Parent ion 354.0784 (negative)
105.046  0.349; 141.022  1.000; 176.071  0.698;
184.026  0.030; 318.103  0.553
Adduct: [M+Cl]-
Formula: C16H18ClN3O2
Precursor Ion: C16H18Cl2N3O2-
Smiles: Cc1nccc(NC(=O)NC(CO)Cc2ccccc2)c1Cl
Instrument: Bruker timsTOF Pro 2
Collision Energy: stepped 20/40/60 eV
Ccs: 261.5
